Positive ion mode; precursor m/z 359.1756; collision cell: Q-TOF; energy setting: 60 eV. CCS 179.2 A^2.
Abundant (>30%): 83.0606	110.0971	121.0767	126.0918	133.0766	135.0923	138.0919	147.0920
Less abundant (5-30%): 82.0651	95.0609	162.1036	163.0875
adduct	[M+H]+
precursor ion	C15H27N4O4S+
formula	C15H26N4O4S
rdbe	5
groups	lactam; methoxy; sulfonamide; imidazole
smiles	CCN1C(=O)CCC(CNS(=O)(=O)CCOC)C1c1nccn1C
